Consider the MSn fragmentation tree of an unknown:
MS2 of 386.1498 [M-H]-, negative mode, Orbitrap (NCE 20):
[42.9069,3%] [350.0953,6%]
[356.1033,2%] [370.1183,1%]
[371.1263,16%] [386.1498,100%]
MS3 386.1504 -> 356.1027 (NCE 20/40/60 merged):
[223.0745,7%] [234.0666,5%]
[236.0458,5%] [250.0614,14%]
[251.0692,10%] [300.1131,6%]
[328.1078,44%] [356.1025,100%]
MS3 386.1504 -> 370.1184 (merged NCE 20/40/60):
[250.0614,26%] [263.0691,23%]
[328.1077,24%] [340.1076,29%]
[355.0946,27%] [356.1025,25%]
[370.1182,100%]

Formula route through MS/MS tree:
C23H20N3O3- -(C2H6)-> C21H14N3O3-
C23H20N3O3- -(CH4)-> C22H16N3O3-
Question: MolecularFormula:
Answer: C23H21N3O3
Question: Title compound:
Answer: APS-2-79
Question: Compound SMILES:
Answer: COc1cc2ncnc(Nc3ccc(Oc4ccccc4)cc3C)c2cc1OC
